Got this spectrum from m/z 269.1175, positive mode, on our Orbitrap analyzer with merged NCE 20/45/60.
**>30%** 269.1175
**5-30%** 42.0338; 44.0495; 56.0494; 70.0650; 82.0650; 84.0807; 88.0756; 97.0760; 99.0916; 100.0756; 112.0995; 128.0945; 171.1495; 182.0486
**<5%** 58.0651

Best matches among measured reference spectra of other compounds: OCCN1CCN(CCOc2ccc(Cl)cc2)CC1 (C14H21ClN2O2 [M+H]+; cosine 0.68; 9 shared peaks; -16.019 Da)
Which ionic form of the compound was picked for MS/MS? [M+H]+
What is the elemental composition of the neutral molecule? C9H20N2O5S
How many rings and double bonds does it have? 1
Compound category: Piperazines
Resolved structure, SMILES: O=S(=O)(O)CC(O)CN1CCN(CCO)CC1
Identified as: HEPPSO
